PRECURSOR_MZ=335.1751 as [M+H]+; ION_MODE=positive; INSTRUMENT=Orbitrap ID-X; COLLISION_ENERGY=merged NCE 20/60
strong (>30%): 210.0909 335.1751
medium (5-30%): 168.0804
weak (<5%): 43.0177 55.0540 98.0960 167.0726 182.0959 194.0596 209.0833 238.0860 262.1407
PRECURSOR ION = C21H23N2O2+
FORMULA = C21H22N2O2
NAME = azepan-1-yl[2-(5-methylfuran-2-yl)quinolin-4-yl]methanone
SMILES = Cc1ccc(-c2cc(C(=O)N3CCCCCC3)c3ccccc3n2)o1
